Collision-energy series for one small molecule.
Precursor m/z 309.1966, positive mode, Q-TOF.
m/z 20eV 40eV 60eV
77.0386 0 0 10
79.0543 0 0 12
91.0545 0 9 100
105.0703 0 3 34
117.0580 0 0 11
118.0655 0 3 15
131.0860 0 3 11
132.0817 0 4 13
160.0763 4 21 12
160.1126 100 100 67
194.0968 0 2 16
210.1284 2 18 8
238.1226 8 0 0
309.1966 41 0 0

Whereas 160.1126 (C11H14N+) is the most intense fragment under gentle conditions, 91.0545 (C7H7+) prevails under harsh ones.
1. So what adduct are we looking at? [M+H]+
2. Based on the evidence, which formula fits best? C20H24N2O
3. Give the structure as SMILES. Cc1cc(C)cc(NC(=O)C(c2ccccc2)N2CCCC2)c1
